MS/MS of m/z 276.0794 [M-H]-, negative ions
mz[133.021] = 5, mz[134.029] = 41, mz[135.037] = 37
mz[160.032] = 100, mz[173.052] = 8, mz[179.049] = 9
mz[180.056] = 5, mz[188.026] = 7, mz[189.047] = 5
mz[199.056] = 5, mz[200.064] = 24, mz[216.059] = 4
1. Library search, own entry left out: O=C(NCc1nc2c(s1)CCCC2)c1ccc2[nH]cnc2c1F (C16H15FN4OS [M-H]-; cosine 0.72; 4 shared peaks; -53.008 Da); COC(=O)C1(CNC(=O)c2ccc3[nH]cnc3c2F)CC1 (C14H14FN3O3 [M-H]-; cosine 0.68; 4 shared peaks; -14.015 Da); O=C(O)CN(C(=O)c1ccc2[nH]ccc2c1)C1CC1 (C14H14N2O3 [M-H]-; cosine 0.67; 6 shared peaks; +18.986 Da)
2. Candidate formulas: C13H12FN3O3 (+1.5 ppm), C9H16F4NO2P (+4.3 ppm), C7H13FN7O2P (+5.2 ppm), C8H12F5N3O2 (+6.2 ppm), C11H9F2N7 (-7.5 ppm); 33 CHNOPSFCl formulas within 10 ppm
3. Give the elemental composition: C13H12FN3O3
4. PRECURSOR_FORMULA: C13H11FN3O3-
5. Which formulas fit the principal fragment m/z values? 200.064 C11H7FN3-, 188.026 C9H3FN3O-, 160.032 C8H3FN3-, 135.037 C7H4FN2-, 134.029 C7H3FN2-
6. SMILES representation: COC(=O)C1(NC(=O)c2cc(F)cc3[nH]cnc23)CC1
7. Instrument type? Bruker timsTOF Pro 2
8. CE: 40 eV
9. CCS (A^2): 162.2
